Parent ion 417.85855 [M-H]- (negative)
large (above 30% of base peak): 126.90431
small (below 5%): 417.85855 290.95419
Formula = C12H7I2N
Fragments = 290.95419 C12H6IN-, 126.90431 I-
Class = Organoheterocyclic compounds / Indoles and derivatives
Np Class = Alkaloids / Tryptophan alkaloids
Smiles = Ic1ccc2[nH]c3ccc(I)cc3c2c1
Name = 3,6-Diiodo-9H-carbazole
Reported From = Kyrtuthrix maculans
Instrument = Orbitrap ID-X
Collision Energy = 45% (normalized)
